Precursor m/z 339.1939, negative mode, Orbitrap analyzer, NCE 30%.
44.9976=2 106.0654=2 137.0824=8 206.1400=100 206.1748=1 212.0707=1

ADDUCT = [M-H]-
CANDIDATE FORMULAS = C18H24N6O (+0.1 ppm), C10H26ClFN10 (-0.8 ppm), C15H33O6P (-0.9 ppm), C15H25FN6O2 (-3.3 ppm); 18 CHNOPSFCl formulas within 5 ppm
FORMULA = C18H24N6O
SMILES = Cc1cccc(NC(=O)N2CCN(c3cnnc(N(C)C)c3)CC2)c1
